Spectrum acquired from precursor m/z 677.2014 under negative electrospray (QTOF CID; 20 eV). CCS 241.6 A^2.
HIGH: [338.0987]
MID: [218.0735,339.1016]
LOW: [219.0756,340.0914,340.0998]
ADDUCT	[2M-H]-
FORMULA	C15H18FN3O3S
FRAGMENTS	218.0735 C11H9FN3O-
GROUPS	amide; sulfone; benzene ring; pyrazole; aryl fluoride
SMILES	CCS(=O)(=O)CCn1ccc(NC(=O)Cc2cccc(F)c2)n1
